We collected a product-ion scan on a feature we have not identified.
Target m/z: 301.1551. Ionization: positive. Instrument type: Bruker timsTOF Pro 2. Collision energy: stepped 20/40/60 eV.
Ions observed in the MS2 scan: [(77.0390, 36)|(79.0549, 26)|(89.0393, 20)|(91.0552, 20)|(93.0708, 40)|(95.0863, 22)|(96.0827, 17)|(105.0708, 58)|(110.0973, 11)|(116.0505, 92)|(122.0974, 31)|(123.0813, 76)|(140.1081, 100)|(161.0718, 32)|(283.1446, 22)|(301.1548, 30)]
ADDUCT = [M+H]+
FORMULA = C17H20N2O3
GROUPS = amide; alcohol; nitrile; benzene ring
SMILES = N#Cc1cccc(CC(=O)NC2CC(O)C23CCOCC3)c1
